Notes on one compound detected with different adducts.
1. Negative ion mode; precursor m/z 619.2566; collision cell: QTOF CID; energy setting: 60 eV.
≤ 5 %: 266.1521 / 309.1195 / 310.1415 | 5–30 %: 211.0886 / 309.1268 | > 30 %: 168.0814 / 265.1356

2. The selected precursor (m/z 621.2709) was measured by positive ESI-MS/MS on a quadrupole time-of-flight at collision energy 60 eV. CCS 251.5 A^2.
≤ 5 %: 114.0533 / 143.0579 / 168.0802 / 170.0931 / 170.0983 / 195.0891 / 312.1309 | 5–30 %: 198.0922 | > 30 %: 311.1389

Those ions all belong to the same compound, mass 310.1319 from 619.2566 as [2M-H]-, 310.1318 from 621.2709 as [2M+H]+.
FORMULA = C18H18N2O3
FRAGMENTS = from the [2M+H]+ precursor, 311.1389 C18H19N2O3+, 198.0922 C13H12NO+
SMILES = Cc1ccc(-c2cncc(C(=O)N3CCC(C(=O)O)C3)c2)cc1
